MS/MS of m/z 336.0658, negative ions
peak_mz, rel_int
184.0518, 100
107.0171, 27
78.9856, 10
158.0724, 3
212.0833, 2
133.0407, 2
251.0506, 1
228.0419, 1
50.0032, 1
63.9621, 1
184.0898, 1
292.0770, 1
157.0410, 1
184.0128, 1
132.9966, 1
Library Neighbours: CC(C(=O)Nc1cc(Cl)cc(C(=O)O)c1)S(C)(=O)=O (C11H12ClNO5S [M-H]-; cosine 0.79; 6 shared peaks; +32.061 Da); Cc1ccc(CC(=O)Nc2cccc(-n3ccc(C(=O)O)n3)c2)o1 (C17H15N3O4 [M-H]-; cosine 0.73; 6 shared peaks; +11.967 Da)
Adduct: [M-H]-
Candidate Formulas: C14H15N3O5S (-0.5 ppm), C14H21ClFNOS2 (-1.9 ppm), C8H18Cl2FN5O4 (+3.2 ppm), C14H18ClF2NO2S (+4.7 ppm), C20H10F3NO (+4.8 ppm); 47 CHNOPSFCl formulas within 5 ppm
Formula: C14H15N3O5S
Precursor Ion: C14H14N3O5S-
Smiles: CC(C(=O)Nc1cccc(-n2ccc(C(=O)O)n2)c1)S(C)(=O)=O
Instrument: Orbitrap ID-X
Collision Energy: 30% (normalized)
